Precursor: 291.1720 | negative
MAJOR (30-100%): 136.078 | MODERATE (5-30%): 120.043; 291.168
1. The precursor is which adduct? [M-H]-
2. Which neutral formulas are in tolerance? C16H24N2O3 (+2.0 ppm), C10H25N6O2P (+5.5 ppm), C14H21FN6 (-6.5 ppm), C16H27ClF2 (+8.0 ppm), C13H28N2O3S (-9.5 ppm); 13 CHNOPSFCl formulas within 10 ppm
3. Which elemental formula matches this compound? C16H24N2O3
4. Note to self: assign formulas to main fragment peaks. 120.043 C7H6NO-
5. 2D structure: COC(C)(CNC(=O)c1cc(O)nc(C(C)C)c1)C1CC1
6. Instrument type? Bruker timsTOF Pro 2
7. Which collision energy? 40 eV
